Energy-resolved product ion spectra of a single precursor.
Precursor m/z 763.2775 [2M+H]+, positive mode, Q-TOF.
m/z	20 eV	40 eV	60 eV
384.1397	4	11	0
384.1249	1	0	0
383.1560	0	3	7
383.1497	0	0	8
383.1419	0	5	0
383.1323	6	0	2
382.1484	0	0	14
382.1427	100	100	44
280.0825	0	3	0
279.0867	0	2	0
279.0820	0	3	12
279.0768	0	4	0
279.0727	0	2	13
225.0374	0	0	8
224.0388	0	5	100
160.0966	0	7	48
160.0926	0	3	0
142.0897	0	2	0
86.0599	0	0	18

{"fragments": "224.0388 C10H10NO3S+; 86.0599 C4H8NO+", "formula": "C17H23N3O5S", "name": "2-({1-[4-(1,1-dioxo-1lambda6,2-thiazolidin-2-yl)benzoyl]azetidin-3-yl}oxy)-N,N-dimethylacetamide", "smiles": "C(OC1CN(C(=O)c2ccc(N3CCCS3(=O)=O)cc2)C1)C(=O)N(C)C"}
